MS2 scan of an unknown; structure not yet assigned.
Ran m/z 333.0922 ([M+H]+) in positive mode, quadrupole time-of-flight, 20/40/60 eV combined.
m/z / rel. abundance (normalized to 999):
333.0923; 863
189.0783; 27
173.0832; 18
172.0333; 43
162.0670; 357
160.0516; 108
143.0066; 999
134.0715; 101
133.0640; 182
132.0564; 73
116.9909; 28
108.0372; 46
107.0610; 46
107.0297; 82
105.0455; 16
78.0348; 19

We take [M+H]+, so the intact neutral weighs 333.0922 - 1.0073 = 332.0849 Da.
Taking C16H14ClFN4O from the 87 candidates at 10 ppm (+2.7 ppm error, RDBE 11).
Breaking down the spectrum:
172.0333 C8H8ClFN+, loss of C8H7N3O
162.0670 C8H8N3O+, loss of C8H7ClFN
143.0066 C7H5ClF+, loss of C9H10N4O
134.0715 C7H8N3+, loss of C9H7ClFNO
108.0372 C7H5F+, loss of C9H10ClN4O
107.0297 C7H4F+, loss of C9H11ClN4O
Parts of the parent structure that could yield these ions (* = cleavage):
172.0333 *N(C)Cc1ccc(Cl)c(F)c1
162.0670 *C(=O)c1cnc2c(cnn2C)c1
143.0066 *Cc1ccc(Cl)c(F)c1
134.0715 *c1cnc2c(cnn2C)c1
The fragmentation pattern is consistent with N(C)(Cc1ccc(Cl)c(F)c1)C(=O)c1cnc2c(cnn2C)c1, formula C16H14ClFN4O.
